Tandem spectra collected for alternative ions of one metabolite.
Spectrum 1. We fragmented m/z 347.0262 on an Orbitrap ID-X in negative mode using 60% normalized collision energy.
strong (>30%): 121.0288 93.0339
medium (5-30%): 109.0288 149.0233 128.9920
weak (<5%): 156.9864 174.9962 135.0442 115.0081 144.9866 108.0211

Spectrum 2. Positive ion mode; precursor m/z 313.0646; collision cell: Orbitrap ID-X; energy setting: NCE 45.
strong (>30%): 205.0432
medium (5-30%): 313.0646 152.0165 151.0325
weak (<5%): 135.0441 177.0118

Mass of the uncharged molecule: 312.0568 from 347.0262 as [M+Cl]-; 312.0573 from 313.0646 as [M+H]+.
Formula: C16H12N2O3S
Fragments: from the [M+H]+ precursor, 205.0432 C10H9N2OS+, 151.0325 C7H7N2S+
Smiles: O=C(Nc1ccc2ncsc2c1)C1COc2ccccc2O1
